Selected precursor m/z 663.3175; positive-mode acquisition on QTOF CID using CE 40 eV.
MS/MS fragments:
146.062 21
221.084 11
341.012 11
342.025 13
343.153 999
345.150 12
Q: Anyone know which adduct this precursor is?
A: [2M+Na]+
Q: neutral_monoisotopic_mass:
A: 320.1637
Q: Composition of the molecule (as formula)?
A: C19H20N4O
Q: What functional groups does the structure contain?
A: amide, benzene ring
Q: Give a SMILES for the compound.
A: Cc1cc(C(=O)Nc2ccc(C(C)C)cc2)ccc1-n1cncn1
Q: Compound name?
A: 3-methyl-N-[4-(propan-2-yl)phenyl]-4-(1H-1,2,4-triazol-1-yl)benzamide
